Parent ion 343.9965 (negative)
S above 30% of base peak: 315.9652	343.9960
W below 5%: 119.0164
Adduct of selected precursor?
[M-H]-
Monoisotopic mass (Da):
345.0034
Formula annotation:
C13H16BrNO3S
Which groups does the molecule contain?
sulfonamide, benzene ring, aryl bromide
SMILES:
O=S(=O)(NC1CCOc2c(Br)cccc21)C1(C)CC1
Instrument:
Bruker timsTOF Pro 2
CE:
20 eV
CCS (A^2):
169.0
